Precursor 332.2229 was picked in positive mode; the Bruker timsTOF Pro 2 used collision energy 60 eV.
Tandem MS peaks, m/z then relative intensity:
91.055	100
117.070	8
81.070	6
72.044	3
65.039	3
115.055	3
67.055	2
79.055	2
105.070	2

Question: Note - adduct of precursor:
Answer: [M+H]+
Question: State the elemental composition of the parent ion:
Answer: C20H30NO3+
Question: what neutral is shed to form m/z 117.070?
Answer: C11H21NO3
Question: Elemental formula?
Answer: C20H29NO3
Question: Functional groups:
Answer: amide, benzene ring
Question: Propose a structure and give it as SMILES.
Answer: C1COCCC1OCCC(=O)NC1CCCCC1c1ccccc1
